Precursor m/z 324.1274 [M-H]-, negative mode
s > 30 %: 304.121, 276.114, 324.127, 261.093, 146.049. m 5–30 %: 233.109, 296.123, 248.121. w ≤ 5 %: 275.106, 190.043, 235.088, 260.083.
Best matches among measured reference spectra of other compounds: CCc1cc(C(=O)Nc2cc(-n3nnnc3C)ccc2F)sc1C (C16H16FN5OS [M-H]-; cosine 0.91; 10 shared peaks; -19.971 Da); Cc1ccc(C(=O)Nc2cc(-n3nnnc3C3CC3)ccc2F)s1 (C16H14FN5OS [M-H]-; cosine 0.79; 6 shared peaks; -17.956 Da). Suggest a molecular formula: C17H16FN5O. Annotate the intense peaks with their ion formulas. 304.121 C17H14N5O-. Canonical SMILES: CCc1ccc(C(=O)Nc2cc(-n3nnnc3C)ccc2F)cc1. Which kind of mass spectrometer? Bruker timsTOF Pro 2. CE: 20 eV. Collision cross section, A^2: 181.1.
